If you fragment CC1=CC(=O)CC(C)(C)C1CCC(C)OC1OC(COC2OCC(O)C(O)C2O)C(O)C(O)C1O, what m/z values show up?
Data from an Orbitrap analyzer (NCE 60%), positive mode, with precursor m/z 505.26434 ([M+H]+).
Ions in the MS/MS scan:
mz 67.05418 abund 11 = C5H7+
mz 69.06984 abund 13 = C5H9+
mz 81.06986 abund 17 = C6H9+
mz 95.08558 abund 33 = C7H11+
mz 107.08558 abund 22 = C8H11+
mz 109.06489 abund 11 = C7H9O+
mz 109.10124 abund 100 = C8H13+
mz 119.08574 abund 21 = C9H11+
mz 121.10129 abund 12 = C9H13+
mz 123.08055 abund 12 = C8H11O+
mz 133.10146 abund 20 = C10H13+
mz 135.11705 abund 78 = C10H15+
mz 137.09637 abund 16 = C9H13O+
mz 151.14839 abund 12 = C11H19+
mz 175.14876 abund 17 = C13H19+
mz 193.15930 abund 12 = C13H21O+
